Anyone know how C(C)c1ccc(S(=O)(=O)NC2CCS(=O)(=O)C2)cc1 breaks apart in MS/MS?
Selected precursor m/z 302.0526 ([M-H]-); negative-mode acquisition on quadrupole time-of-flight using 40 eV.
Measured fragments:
INTENSE (>30%): 63.9629 [O2S-]; 78.9859 [CH3O2S-]; 210.0602 [C10H12NO2S-] | MODERATE (5-30%): 120.0819; 169.0331 [C8H9O2S-]; 184.0436 [C8H10NO2S-]; 238.0904 [C12H16NO2S-]
CCS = 169.4
